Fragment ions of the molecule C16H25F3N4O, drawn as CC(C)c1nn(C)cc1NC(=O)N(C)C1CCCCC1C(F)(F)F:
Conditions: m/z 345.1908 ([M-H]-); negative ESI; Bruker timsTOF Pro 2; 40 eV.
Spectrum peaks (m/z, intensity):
# strong, 30-100%
164.0830 [C8H10N3O-] 140.0881 [C8H11FN-] 138.1035 [C7H12N3-] 120.0814 [C8H10N-] 95.0254
# medium, 5-30%
123.0798 [C8H11O-] 118.0659 [C8H8N-] 92.0509 [C6H6N-]
CCS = 183.4
